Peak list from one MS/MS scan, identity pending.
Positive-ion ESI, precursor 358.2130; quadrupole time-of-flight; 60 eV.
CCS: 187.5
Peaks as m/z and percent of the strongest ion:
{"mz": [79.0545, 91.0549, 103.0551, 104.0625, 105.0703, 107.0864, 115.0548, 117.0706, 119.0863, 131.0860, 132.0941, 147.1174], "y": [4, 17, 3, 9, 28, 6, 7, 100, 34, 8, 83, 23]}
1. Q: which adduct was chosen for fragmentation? [M+H]+
2. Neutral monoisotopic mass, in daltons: 357.2052
3. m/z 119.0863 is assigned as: C9H11+
4. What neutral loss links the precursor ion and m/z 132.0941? C10H16N3O3
5. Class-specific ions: 91.0549 = benzyl/tropylium
6. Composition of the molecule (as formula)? C20H27N3O3
7. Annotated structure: COCCn1nc(C(=O)N(C)Cc2ccc(C(C)(C)C)cc2)ccc1=O
